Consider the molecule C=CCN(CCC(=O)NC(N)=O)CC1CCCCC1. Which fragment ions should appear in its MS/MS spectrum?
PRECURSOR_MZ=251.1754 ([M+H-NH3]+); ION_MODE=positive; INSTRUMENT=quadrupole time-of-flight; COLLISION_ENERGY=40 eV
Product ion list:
MZ	Abund
67.0541	2.2
69.0693	13.9
70.0654	30.8
84.0439	8.2
84.0807	100.0
85.0407	2.1
93.0709	5.1
95.0858	57.7
97.1010	24.6
124.1118	10.8
166.1601	17.4
CCS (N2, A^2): 159.1
